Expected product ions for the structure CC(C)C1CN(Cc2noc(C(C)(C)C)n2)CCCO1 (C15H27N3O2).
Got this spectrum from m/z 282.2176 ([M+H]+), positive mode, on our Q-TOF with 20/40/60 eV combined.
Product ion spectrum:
over 30%	156.139 [C9H18NO+]
5 to 30%	282.218 [C15H28N3O2+],100.076 [C5H10NO+],112.112 [C7H14N+]
up to 5%	128.107 [C7H14NO+],114.128 [C7H16N+]
Collision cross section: 170.4
